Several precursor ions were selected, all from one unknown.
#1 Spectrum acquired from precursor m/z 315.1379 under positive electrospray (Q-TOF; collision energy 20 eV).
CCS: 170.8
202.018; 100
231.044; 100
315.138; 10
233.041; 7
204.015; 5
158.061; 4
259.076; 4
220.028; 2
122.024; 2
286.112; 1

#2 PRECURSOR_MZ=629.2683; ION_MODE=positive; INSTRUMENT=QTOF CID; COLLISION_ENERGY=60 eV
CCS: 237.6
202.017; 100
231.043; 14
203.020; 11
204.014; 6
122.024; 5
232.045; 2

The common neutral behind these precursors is 314.1306 from 315.1379 as [M+H]+; 314.1305 from 629.2683 as [2M+H]+.
Q: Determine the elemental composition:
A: C14H22N2O4S
Q: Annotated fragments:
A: from the [M+H]+ precursor, 259.076 C10H15N2O4S+; 231.044 C8H11N2O4S+; 202.018 C7H8NO4S+; 158.061 C10H8NO+
Q: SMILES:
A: CC1(C)CN(C(=O)c2ccc(CNS(C)(=O)=O)o2)C1(C)C
